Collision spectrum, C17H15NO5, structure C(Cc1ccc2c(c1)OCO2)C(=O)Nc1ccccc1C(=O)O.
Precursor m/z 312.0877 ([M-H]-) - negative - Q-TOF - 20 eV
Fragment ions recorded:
[92.0509, 93] C6H6N-
[136.0401, 419] C7H6NO2-
[147.0453, 41] C9H7O2-
[175.0402, 213] C10H7O3-
[268.0986, 558] C16H14NO3-
[312.0885, 1000] C17H14NO5-
